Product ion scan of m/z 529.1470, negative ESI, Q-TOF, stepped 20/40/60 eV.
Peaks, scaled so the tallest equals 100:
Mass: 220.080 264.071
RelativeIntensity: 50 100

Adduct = [2M-H]-
Formula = C13H15NO3S
Smiles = O=C(O)c1cccc(C(=O)N2CCCSCC2)c1
